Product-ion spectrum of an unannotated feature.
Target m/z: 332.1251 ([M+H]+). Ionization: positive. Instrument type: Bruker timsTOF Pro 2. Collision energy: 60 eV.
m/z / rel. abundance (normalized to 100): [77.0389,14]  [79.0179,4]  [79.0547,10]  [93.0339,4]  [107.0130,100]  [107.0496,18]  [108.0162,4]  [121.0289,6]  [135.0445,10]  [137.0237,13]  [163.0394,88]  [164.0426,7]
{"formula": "C16H17N3O5", "smiles": "Cc1nnc(C2COCCN2C(=O)c2cccc3c2OCCO3)o1"}
